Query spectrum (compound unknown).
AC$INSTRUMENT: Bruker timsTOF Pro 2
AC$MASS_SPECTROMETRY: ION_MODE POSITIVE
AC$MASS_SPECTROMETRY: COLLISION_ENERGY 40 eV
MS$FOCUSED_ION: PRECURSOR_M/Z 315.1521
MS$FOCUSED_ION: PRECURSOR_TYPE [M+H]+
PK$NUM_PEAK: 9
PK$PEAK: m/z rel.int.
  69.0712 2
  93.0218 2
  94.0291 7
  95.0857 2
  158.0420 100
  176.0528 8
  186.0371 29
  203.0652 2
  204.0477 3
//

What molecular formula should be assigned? C15H20F2N2O3. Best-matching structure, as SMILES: CC1CC(NC(=O)c2cccc(OCC(F)F)n2)CC(C)O1.
